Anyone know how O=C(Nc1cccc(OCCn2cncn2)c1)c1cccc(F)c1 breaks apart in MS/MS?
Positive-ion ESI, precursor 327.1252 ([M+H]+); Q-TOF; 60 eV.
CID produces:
74.016 = 5; 75.024 = 9; 95.030 = 100; 123.025 = 47; 185.064 = 2
Ion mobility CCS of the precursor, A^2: 170.7
